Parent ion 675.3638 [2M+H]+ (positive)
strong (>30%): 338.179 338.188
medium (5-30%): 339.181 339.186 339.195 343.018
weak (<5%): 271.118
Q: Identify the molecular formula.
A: C20H23N3O2
Q: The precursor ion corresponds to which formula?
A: C40H47N6O4+
Q: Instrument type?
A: Bruker timsTOF Pro 2
Q: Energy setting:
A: 20 eV
